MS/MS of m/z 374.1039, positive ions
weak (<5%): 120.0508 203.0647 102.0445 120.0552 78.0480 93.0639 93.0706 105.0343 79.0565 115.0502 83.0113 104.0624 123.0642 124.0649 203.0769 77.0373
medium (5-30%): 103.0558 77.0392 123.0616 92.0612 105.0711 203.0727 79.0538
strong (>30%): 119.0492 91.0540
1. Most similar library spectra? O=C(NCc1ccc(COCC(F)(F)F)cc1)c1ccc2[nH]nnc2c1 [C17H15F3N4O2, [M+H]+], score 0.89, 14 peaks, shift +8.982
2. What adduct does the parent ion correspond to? [M+H]+
3. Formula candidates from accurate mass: C17H18F3NO3S (+1.8 ppm), C13H17F5N3O2P (-3.3 ppm), C20H17F2NO2S (+4.9 ppm), C13H18F3NO8 (-4.9 ppm), C12H16F5N5OS (-7.9 ppm); 118 CHNOPSFCl formulas within 10 ppm
4. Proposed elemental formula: C17H18F3NO3S
5. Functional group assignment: sulfonamide, benzene ring, trifluoromethyl
6. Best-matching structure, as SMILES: Cc1ccc(S(=O)(=O)NCc2ccc(COCC(F)(F)F)cc2)cc1
7. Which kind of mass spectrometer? Bruker timsTOF Pro 2
8. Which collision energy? 60 eV
9. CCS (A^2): 187.6
